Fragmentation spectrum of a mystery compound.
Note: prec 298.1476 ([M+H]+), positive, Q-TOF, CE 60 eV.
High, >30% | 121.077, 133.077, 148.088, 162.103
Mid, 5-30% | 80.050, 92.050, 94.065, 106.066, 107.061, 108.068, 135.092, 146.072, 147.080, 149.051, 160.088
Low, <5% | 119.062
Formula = C16H16FN5
Smiles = Cc1ncc2c(n1)CN(Cc1nc3c(F)cccc3[nH]1)CC2
